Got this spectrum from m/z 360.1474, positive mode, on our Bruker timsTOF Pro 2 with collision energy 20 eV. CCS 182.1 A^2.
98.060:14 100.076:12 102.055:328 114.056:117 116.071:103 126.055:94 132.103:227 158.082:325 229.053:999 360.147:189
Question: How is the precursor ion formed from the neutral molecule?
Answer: [M+H]+
Question: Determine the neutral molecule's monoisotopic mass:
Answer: 359.1394
Question: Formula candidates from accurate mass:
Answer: C18H22N3O3P (+0.7 ppm), C17H18FN5O3 (+2.1 ppm), C11H27Cl2N7S (-6.8 ppm), C10H23F2N7OS2 (+7.7 ppm); 67 CHNOPSFCl formulas within 10 ppm
Question: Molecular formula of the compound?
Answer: C17H18FN5O3
Question: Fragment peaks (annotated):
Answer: 229.053 C11H6FN4O+, 158.082 C7H12NO3+, 132.103 C6H14NO2+, 114.056 C5H8NO2+, 102.055 C4H8NO2+
Question: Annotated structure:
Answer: COCC1CN(C(=O)Nc2ccn(-c3cccc(F)c3C#N)n2)CCO1
